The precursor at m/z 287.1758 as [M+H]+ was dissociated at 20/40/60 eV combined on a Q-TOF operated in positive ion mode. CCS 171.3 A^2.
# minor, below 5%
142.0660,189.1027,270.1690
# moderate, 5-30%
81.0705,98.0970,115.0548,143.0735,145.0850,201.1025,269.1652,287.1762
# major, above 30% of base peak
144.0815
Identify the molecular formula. C17H22N2O2
Molecule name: N-[(2-hydroxycyclopentyl)methyl]-2-(6-methyl-1H-indol-3-yl)acetamide
Annotated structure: Cc1ccc2c(CC(=O)NCC3CCCC3O)c[nH]c2c1
